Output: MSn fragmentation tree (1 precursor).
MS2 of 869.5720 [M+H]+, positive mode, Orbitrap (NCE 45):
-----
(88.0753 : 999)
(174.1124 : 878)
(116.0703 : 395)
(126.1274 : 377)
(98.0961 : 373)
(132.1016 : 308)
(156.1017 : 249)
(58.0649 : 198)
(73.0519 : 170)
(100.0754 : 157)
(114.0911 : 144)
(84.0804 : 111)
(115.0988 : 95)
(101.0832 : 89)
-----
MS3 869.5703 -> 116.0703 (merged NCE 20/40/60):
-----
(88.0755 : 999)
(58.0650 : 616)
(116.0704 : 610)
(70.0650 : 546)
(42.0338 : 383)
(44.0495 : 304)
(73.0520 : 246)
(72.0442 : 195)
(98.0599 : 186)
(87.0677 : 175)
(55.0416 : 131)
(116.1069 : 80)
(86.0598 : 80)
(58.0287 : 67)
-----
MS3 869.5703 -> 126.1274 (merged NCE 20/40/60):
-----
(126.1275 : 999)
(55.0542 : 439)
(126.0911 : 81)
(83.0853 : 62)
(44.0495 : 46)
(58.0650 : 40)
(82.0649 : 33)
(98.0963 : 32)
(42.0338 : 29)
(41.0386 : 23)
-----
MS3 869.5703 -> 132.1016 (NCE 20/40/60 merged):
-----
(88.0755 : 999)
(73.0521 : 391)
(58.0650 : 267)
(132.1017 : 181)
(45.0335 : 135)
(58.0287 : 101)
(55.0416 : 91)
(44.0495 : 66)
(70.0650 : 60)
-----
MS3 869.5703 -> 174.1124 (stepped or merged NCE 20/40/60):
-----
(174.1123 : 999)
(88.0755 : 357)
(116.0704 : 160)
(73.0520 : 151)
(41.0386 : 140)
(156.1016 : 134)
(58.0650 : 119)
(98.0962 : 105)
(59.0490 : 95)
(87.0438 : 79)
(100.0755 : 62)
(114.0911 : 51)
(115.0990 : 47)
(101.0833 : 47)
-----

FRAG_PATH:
C46H81N2O13+ -(C41H71NO11)-> C5H10NO2+
C46H81N2O13+ -(C38H65NO13)-> C8H16N+
C46H81N2O13+ -(C40H67NO11)-> C6H14NO2+
C46H81N2O13+ -(C38H65NO10)-> C8H16NO3+
{"formula": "C46H80N2O13", "class": "Carbohydrates and carbohydrate conjugates", "smiles": "CCC1OC(=O)CC(O)C(C)C(OC2OC(C)C(O)C(N(C)C)C2O)C(CCN2CC(C)CC(C)C2)CC(C)C(=O)C=CC(C)=CC1COC1OC(C)C(O)C(OC)C1OC", "name": "Tilmicosin"}
